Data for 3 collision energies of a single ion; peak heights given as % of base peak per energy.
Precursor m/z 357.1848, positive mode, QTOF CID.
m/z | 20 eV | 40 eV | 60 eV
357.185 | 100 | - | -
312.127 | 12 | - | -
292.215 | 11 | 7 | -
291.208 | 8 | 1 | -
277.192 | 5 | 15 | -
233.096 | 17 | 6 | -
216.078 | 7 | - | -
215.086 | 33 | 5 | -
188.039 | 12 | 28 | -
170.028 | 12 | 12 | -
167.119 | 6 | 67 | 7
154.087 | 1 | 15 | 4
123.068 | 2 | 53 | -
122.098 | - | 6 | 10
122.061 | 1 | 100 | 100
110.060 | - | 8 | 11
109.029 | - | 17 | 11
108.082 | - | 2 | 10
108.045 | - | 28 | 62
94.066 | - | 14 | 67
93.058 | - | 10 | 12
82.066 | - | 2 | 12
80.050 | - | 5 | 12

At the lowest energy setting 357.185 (C17H29N2O4S+) is the base peak; at the highest, 122.061 (C7H8NO+) is.
Q: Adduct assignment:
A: [M+H]+
Q: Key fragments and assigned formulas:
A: 312.127 C15H22NO4S+; 292.215 C17H28N2O2+; 277.192 C16H25N2O2+; 188.039 C7H10NO3S+; 170.028 C7H8NO2S+; 167.119 C9H15N2O+; 123.068 C7H9NO+; 122.061 C7H8NO+
Q: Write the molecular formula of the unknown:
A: C17H28N2O4S
Q: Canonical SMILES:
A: C1CC(C(=O)N(C)C)C2(CN(C(=O)CC3CC(C)(C)C3)C2)S1(=O)=O
